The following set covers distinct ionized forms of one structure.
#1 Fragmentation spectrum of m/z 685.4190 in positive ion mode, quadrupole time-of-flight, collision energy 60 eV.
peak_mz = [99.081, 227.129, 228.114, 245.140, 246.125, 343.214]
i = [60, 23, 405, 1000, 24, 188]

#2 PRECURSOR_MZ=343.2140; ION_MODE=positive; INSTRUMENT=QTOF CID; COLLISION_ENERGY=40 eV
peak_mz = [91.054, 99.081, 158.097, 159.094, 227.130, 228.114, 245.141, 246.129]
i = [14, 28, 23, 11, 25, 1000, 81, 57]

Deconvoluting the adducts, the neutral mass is 342.2059 from 685.4190 as [2M+H]+; 342.2067 from 343.2140 as [M+H]+.
- what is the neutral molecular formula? C19H26N4O2
- Key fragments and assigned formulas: from the [2M+H]+ precursor, 343.214 C19H27N4O2+, 245.140 C13H17N4O+, 228.114 C13H14N3O+, 99.081 C6H11O+
- Chemical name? 5-methyl-N-(3-methyloxan-3-yl)-1-[2-(propan-2-yl)phenyl]-1H-1,2,4-triazole-3-carboxamide
- Structure, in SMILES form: Cc1nc(C(=O)NC2(C)CCCOC2)nn1-c1ccccc1C(C)C
